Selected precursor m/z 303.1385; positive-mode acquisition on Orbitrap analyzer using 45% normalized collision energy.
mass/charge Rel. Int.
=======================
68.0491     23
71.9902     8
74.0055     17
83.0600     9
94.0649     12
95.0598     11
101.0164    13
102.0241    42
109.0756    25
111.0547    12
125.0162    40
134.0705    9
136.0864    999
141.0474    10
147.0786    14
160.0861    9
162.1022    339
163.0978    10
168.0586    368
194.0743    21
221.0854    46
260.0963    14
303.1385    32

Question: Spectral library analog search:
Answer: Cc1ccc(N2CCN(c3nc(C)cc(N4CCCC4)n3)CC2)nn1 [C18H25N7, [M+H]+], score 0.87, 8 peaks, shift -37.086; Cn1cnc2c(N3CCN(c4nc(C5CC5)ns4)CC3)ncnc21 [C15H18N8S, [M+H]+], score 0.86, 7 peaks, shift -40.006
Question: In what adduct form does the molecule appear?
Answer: [M+H]+
Question: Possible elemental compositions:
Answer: C14H18N6S (-0.5 ppm), C9H22N2O9 (-4.3 ppm), C11H24F2N2OS2 (+4.7 ppm); 19 CHNOPSFCl formulas within 5 ppm
Question: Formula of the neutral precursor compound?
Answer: C14H18N6S
Question: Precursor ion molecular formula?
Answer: C14H19N6S+
Question: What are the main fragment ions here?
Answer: 168.0586 C7H10N3S+, 162.1022 C9H12N3+, 136.0864 C7H10N3+, 125.0162 C5H5N2S+
Question: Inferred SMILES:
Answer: N1(c2nccc(C)n2)CCN(c2nnc(C3CC3)s2)CC1
